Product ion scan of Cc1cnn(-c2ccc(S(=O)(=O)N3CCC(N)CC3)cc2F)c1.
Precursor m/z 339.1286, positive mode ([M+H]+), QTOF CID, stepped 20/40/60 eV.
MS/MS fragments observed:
175.067 999
322.102 696
239.029 610
191.062 489
268.055 316
339.129 304
135.037 135
148.056 123
108.025 115
128.050 63
155.061 58
163.067 56
CCS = 184.5
